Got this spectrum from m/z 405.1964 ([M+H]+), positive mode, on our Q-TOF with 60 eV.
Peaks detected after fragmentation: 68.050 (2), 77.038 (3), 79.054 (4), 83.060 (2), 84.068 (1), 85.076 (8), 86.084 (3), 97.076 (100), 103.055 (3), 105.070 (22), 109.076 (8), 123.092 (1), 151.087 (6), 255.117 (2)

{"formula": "C20H28N4O3S", "smiles": "Cc1ccc(C)c(S(=O)(=O)N2CCN(C(=O)CCn3nc(C)cc3C)CC2)c1"}
